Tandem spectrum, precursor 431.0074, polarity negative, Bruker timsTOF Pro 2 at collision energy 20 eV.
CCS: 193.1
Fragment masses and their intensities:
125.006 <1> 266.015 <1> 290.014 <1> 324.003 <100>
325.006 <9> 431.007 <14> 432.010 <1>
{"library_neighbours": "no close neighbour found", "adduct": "[M-H]-", "neutral_mass": "432.0136", "formula": "C17H18Cl2N2O3S2", "fragments": "324.003 C15H12Cl2NOS-", "smiles": "CS(=O)(=O)NCCc1ccc(C(=O)N2CCc3c(ccc(Cl)c3Cl)C2)s1"}
